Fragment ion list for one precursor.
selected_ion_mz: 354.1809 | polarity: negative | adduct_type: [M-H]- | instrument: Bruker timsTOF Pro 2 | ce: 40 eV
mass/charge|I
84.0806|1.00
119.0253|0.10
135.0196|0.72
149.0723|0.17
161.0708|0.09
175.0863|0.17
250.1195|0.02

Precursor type [M-H]-; M(neutral) = 354.1809 + 1.0073 = 355.1882 Da.
We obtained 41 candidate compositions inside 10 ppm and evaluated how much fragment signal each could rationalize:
C13H22FN9O2 +0.4 ppm, 100%
C14H26N7O2P -1.1 ppm, 100%
C16H21N9O +3.6 ppm, 100%
C20H25N3O3 -4.0 ppm, 100%
C15H25N5O5 +7.3 ppm, 100%
Same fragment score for C20H25N3O3 and C16H21N9O; reported formula C20H25N3O3 (error -4.0 ppm, RDBE 10).
So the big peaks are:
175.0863 C10H11N2O-, loss of C10H13NO2
149.0723 C8H9N2O-, loss of C12H15NO2
135.0196 C6H3N2O2-, loss of C14H21NO
119.0253 C6H3N2O-, loss of C14H21NO2
84.0806 C5H10N-, loss of C15H14N2O3
It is 2-methyl-N-[6-(2-phenylethoxy)pyridin-3-yl]-1,4-oxazepane-4-carboxamide, C20H25N3O3; SMILES string CC1CN(C(=O)Nc2ccc(OCCc3ccccc3)nc2)CCCO1.
